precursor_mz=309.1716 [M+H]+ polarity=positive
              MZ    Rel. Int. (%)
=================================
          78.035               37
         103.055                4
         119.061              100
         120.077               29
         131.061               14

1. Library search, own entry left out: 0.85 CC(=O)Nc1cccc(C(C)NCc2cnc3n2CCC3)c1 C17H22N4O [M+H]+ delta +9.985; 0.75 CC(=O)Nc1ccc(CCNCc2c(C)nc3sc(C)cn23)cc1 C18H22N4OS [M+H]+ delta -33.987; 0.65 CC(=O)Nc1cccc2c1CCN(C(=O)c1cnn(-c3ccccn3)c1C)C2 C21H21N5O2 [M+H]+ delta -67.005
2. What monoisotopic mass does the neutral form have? 308.1637
3. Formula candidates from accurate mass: C18H20N4O (+2.0 ppm), C14H25FO6 (+2.6 ppm), C15H26F2O2S (+7.0 ppm), C13H26FN2O3P (-7.1 ppm); 25 CHNOPSFCl formulas within 10 ppm
4. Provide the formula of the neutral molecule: C18H20N4O
5. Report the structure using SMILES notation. CC(NCc1cnc2ccccn12)c1cccc(NC(C)=O)c1
6. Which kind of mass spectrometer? Bruker timsTOF Pro 2
7. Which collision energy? 60 eV
8. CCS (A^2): 164.8
